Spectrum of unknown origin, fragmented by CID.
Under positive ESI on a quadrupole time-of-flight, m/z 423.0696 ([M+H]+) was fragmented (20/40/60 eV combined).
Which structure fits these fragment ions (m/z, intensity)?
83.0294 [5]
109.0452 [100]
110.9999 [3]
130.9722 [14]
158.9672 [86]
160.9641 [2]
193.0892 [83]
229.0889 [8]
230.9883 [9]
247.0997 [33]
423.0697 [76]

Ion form [M+H]+; neutral M computed as 423.0696 - 1.0073 = 422.0623.
Mass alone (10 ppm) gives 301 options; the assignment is C18H16ClFN4O3S, error +1.8 ppm, RDBE 12.
Explaining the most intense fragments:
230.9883 C9H8ClO3S+, loss of C9H9FN4
130.9722 C5H4ClS+, loss of C13H13FN4O3
109.0452 C7H6F+, loss of C11H11ClN4O3S; fluorobenzyl
Fragmentation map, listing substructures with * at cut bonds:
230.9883 *C(=O)CCS(=O)(=O)c1ccc(Cl)cc1
109.0452 *Cc1cccc(F)c1
The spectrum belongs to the C18H16ClFN4O3S compound O=C(CCS(=O)(=O)c1ccc(Cl)cc1)Nc1ncn(Cc2cccc(F)c2)n1.
